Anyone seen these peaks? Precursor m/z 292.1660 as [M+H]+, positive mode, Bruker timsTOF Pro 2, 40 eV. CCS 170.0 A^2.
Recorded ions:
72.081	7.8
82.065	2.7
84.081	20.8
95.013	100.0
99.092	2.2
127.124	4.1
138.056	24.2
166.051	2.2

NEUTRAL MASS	291.1583
PRECURSOR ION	C15H22N3O3+
FRAGMENTS	138.056 C7H8NO2+; 95.013 C5H3O2+; 84.081 C5H10N+
DIAGNOSTIC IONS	84.081 = tetrahydropyridinium (piperidine type)
FORMULA	C15H21N3O3
RDBE	7
GROUPS	amide; tertiary amine; piperidine; furan
NAME	N-(1-{1,4-diazabicyclo[3.2.2]nonan-4-yl}-1-oxopropan-2-yl)furan-3-carboxamide
SMILES	CC(NC(=O)c1ccoc1)C(=O)N1CCN2CCC1CC2
